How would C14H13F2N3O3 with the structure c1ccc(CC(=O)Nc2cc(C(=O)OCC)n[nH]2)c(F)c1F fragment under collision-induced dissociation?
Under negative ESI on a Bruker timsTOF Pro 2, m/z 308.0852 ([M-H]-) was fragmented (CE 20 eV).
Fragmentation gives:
|No.|M/Z|rel_int|
|:---|:---|:---|
|1|288.0786|1000|
|2|180.0413|371|
|3|308.0849|195|
|4|268.0726|148|
|5|154.0623|61|
|6|127.0364|56|
|7|153.0155|37|
|8|150.0360|24|
|9|152.0097|24|
CCS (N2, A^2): 183.8
